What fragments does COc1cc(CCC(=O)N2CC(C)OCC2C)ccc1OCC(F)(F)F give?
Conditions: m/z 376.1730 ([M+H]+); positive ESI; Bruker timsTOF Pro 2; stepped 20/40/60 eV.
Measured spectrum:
**Strong (above 30% of base peak)** 116.108 [C6H14NO+]	219.064 [C10H10F3O2+]	376.174 [C18H25F3NO4+]
**Medium (5-30%)** 107.050 [C7H7O+]
**Weak (below 5%)** 98.097 [C6H12N+]	135.045	233.079 [C11H12F3O2+]	261.074 [C12H12F3O3+]
